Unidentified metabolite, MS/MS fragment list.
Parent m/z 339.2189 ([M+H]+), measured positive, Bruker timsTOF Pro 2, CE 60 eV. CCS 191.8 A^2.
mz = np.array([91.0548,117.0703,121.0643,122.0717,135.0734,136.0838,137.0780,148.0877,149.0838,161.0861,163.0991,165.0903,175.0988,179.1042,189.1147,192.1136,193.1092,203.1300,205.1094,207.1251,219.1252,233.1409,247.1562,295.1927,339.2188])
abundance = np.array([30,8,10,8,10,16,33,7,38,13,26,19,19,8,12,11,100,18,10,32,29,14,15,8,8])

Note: [M+H]+ assumed; M = 339.2189 - 1.0073 = 338.2116 Da.
Candidates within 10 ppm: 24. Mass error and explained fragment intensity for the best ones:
C17H27FN4O2 -0.5 ppm, 86%
C20H26N4O +2.8 ppm, 84%
C17H30N4OS -7.1 ppm, 85%
C13H23FN10 +7.4 ppm, 85%
Coverage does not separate C20H26N4O from C17H27FN4O2; the formula is C20H26N4O (+2.8 ppm, RDBE 10).
Proposed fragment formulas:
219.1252 C11H15N4O+, loss of C9H12
207.1251 C10H15N4O+, loss of C10H12
203.1300 C11H15N4+, loss of C9H12O
193.1092 C9H13N4O+, loss of C11H14
175.0988 C9H11N4+, loss of C11H16O
165.0903 C8H11N3O+, loss of C12H16N
163.0991 C8H11N4+, loss of C12H16O
149.0838 C7H9N4+, loss of C13H18O
91.0548 C7H7+, loss of C13H20N4O; benzyl/tropylium
Best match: 4-[6-(4-benzylpiperidin-1-yl)pyrimidin-4-yl]morpholine (C20H26N4O), SMILES c1ccc(CC2CCN(c3cc(N4CCOCC4)ncn3)CC2)cc1
